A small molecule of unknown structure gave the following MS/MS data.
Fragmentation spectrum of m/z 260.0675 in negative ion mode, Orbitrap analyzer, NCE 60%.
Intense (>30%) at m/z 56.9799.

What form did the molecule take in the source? [M-H]-. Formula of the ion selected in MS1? C10H12F2N3OS-. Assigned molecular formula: C10H13F2N3OS. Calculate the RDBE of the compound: 5. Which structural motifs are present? amide. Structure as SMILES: O=C(NCC1CCCC(F)(F)C1)c1cnns1.
